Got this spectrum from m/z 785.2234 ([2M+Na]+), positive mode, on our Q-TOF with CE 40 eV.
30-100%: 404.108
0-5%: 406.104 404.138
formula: C17H23N3O3S2
